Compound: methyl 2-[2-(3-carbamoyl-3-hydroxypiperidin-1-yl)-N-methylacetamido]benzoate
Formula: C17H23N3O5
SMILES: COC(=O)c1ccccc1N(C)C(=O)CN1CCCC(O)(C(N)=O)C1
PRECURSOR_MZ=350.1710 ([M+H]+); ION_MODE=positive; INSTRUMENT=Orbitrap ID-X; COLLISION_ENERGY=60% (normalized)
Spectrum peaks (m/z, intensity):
mz,intensity
139.0866,100
112.0755,60
82.0649,38
157.0972,25
128.0704,18
110.0599,17
100.0755,8
96.0806,7
84.0805,6
